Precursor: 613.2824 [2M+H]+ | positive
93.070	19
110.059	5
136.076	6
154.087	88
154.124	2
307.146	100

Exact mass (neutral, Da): 306.1380. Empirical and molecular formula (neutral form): C16H19FN2O3. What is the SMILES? Cc1cccc(NC(=O)C(=O)N2C3CCC2CC(O)C3)c1F. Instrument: Bruker timsTOF Pro 2. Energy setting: 40 eV. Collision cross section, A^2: 242.4.
